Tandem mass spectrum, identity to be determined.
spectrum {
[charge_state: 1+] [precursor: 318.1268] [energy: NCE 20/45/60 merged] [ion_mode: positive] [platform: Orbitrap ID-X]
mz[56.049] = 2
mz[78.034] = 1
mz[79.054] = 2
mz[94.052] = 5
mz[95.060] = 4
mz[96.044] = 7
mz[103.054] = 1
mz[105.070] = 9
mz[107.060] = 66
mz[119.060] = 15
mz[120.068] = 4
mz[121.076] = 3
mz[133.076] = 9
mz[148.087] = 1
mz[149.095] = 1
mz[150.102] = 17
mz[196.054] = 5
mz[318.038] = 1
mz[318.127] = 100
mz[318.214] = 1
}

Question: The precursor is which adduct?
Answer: [M+H]+
Question: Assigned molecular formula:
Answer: C16H19N3O2S
Question: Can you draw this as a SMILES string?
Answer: C1C(NS(=O)(=O)CCc2ccccc2)CN1c1ccccn1
Question: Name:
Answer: 2-phenyl-N-[1-(pyridin-2-yl)azetidin-3-yl]ethane-1-sulfonamide
